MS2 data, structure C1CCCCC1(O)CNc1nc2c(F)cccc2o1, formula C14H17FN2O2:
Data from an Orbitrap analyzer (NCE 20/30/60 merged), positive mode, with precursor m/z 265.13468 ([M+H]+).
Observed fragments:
30-100%: m/z 67.05387 [C5H7+] 95.08505 [C7H11+] 112.11155 [C7H14N+]
5-30%: m/z 55.05398 [C4H7+] 93.06947 [C7H9+] 128.05008 265.13442 [C14H18FN2O2+]
0-5%: m/z 110.03965 [C6H5FN+]
